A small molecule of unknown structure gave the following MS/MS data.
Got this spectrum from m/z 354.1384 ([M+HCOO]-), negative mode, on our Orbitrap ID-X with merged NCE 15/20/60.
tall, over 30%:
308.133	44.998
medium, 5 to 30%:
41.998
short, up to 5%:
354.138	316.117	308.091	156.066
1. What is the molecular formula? C16H23NO3S
2. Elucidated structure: O=C(NCC1(O)CCOCC1)C1(c2cccs2)CCCC1
